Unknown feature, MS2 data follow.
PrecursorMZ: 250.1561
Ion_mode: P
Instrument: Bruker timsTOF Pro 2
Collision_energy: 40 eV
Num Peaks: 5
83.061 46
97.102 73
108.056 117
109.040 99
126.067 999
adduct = [M+H]+
neutral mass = 249.1477
fragments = 126.067 C5H8N3O+, 109.040 C5H5N2O+, 108.056 C5H6N3+
formula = C13H19N3O2
rdbe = 6
smiles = Cc1cc(NC(=O)CC2CCCCC2)nc(=O)[nH]1
